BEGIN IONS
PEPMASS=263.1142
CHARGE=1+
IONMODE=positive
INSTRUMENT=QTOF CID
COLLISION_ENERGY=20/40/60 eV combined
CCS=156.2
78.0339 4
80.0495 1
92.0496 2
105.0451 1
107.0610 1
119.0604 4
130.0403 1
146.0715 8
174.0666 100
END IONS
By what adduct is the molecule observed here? [M+H]+. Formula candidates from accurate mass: C12H14N4O3 (+1.3 ppm), C10H19N2O4P (-5.0 ppm), C11H18O7 (+6.4 ppm); 16 CHNOPSFCl formulas within 10 ppm. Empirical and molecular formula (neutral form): C12H14N4O3. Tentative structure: COC(=O)CNC(=O)c1cnn2c(C)cc(C)nc12.
